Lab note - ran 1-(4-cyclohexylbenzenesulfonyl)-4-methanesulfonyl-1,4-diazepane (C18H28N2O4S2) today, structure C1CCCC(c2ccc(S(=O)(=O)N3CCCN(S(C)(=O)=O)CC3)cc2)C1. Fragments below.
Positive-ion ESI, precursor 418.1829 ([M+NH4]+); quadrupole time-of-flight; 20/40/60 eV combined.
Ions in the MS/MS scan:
m/z	rel_int	Annotation
79.054	2	C6H7+
81.070	3	C6H9+
91.054	28	C7H7+
98.084	15	C5H10N2+
99.091	6	C5H11N2+
105.070	6	C8H9+
117.070	9	C9H9+
131.086	6	C10H11+
134.027	3	C4H8NO2S+
159.118	39	C12H15+
177.070	12
187.124	23
223.079	19	C12H15O2S+
401.157	100	C18H29N2O4S2+
403.153	13
